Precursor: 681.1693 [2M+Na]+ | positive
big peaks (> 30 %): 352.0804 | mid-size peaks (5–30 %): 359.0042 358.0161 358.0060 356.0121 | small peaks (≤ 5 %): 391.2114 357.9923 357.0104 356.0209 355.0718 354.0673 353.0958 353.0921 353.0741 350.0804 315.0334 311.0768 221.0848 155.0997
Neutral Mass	329.0897
Formula	C15H17F2NO3S
Instrument	Bruker timsTOF Pro 2
Collision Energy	20/40/60 eV combined
Ccs	245.1
